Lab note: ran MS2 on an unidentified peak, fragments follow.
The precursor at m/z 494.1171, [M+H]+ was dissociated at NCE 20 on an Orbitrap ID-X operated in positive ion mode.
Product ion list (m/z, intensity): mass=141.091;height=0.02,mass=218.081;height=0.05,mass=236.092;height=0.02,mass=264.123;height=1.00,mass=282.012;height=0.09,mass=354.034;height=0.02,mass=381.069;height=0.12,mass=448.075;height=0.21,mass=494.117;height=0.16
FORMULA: C23H28BrNO6
SMILES: NC1=C(C(=O)OCC)C(c2cc(Br)c(OC)c(OCC)c2)C2=C(CC(C)(C)CC2=O)O1
